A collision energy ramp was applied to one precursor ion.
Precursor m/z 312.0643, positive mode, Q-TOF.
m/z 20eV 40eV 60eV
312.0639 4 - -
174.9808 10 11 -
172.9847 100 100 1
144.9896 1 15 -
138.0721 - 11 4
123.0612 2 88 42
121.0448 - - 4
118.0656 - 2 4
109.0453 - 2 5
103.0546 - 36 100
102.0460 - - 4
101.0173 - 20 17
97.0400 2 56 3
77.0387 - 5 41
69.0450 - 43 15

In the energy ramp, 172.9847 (C5H5N2OS2+) starts as the base peak and 103.0546 (C8H7+) ends as it.
{"adduct": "[M+H]+", "fragments": "172.9847 C5H5N2OS2+, 138.0721 C8H9FN+, 123.0612 C8H8F+, 103.0546 C8H7+, 101.0173 C3H5N2S+, 77.0387 C6H5+", "formula": "C13H14FN3OS2", "smiles": "Cc1nnc(SCC(=O)NCCc2ccccc2F)s1", "name": "N-[2-(2-fluorophenyl)ethyl]-2-[(5-methyl-1,3,4-thiadiazol-2-yl)sulfanyl]acetamide"}
